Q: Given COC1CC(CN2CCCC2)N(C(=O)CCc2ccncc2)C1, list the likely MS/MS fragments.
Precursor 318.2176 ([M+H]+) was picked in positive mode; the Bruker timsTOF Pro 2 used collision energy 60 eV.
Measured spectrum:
strong (>30%): 106.0657 [C7H8N+] 82.0657 [C5H8N+]
medium (5-30%): 134.0606 [C8H8NO+] 114.0919 [C6H12NO+] 80.0501 [C5H6N+] 79.0550 [C6H7+] 78.0347 [C5H4N+] 77.0392 [C6H5+]
weak (<5%): 247.1448 [C14H19N2O2+] 120.0809 [C8H10N+] 118.0655 [C8H8N+] 84.0444 [C4H6NO+] 67.0422 [C4H5N+]
CCS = 172.1
